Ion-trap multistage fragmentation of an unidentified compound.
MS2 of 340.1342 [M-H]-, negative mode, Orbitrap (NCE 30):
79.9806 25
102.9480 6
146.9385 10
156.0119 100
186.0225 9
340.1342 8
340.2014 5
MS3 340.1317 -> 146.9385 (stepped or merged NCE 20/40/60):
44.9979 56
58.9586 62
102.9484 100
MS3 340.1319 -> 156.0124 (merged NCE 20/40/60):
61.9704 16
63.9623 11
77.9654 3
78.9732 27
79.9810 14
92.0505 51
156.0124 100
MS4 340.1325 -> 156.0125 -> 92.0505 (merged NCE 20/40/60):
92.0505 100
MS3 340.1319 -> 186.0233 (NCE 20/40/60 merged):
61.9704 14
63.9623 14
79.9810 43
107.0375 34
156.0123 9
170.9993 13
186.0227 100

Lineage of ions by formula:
C15H22N3O4S- -(C9H16N2O2)-> C6H6NO2S- -(O2S)-> C6H6N-
C15H22N3O4S- -(C8H14N2O)-> C7H8NO3S-
- Elemental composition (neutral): C15H23N3O4S
- Candidate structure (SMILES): CCN1CCCC1CNC(=O)c1cc(S(N)(=O)=O)ccc1OC
- What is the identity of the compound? Levosulpiride
